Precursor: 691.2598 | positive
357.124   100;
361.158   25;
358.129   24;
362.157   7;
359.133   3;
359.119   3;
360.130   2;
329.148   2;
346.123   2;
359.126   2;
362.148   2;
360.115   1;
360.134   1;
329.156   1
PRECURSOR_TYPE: [2M+Na]+
Assigned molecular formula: C17H22N2O3S
Annotate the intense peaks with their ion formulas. 357.124 C17H22N2NaO3S+
Instrument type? Bruker timsTOF Pro 2
CE: 20 eV
CCS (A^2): 261.9
